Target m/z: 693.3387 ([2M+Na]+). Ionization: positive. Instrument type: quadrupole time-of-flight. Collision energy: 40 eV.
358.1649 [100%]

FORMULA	C19H21N5O
PRECURSOR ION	C38H42N10NaO2+
FRAGMENTS	358.1649 C19H21N5NaO+
